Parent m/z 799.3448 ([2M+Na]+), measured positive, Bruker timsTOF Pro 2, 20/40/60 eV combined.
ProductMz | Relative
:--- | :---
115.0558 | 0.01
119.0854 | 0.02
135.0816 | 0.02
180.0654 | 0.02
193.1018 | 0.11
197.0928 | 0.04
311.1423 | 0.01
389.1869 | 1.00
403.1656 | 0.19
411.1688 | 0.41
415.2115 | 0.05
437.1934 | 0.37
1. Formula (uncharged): C24H24N2O3
2. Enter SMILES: O=C(c1coc(C2CCOCC2)n1)N1Cc2ccccc2C(c2ccccc2)C1
